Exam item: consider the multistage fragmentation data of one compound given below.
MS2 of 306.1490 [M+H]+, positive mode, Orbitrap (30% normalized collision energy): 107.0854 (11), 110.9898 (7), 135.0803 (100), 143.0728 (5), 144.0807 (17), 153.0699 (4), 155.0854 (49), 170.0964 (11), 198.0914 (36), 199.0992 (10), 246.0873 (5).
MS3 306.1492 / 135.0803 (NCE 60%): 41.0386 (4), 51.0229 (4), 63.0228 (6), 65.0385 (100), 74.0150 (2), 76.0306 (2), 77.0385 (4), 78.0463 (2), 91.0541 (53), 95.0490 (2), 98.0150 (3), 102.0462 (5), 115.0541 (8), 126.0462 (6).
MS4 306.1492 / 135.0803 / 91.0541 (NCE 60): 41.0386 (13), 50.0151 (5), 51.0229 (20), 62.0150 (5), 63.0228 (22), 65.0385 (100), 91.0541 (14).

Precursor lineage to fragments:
C20H20NO2+, minus C11H9NO gives C9H11O+, minus C2H4O gives C7H7+
{"formula": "C20H19NO2", "smiles": "Cc1ccc(OC(C)C(=O)Nc2cccc3ccccc23)cc1", "name": "2-(4-methylphenoxy)-N-(1-naphthyl)propanamide"}
